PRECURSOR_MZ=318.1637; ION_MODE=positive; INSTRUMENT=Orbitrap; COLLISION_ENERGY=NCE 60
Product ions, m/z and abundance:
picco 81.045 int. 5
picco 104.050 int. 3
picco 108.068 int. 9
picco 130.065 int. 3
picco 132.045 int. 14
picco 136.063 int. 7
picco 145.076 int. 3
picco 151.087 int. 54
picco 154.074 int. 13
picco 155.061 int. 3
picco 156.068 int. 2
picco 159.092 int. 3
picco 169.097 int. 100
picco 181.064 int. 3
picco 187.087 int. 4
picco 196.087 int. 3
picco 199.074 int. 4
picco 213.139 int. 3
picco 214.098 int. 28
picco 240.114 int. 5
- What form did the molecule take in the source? [M+H]+
- MolecularFormula: C17H23N3OS
- Which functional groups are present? amide; thioether; benzene ring; pyrazole
- Propose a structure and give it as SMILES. CCSCc1cccc(NC(=O)c2cc(C(C)C)n(C)n2)c1
